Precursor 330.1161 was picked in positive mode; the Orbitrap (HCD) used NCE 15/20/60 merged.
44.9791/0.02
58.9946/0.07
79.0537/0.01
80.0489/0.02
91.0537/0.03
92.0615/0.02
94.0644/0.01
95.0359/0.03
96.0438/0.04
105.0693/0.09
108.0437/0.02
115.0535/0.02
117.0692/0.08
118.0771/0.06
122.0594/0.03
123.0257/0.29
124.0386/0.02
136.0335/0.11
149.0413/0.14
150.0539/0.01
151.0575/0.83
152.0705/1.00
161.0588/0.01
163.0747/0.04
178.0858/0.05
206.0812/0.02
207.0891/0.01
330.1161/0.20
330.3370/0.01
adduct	[M+H]+
formula	C18H19NO3S
fragments	152.0705 C8H10NO2+; 151.0575 C9H11S+; 123.0257 C7H7S+
groups	amide; thioether; benzene ring
smiles	Cc1ccc(SC(C)C(=O)Nc2ccc3c(c2)OCCO3)cc1
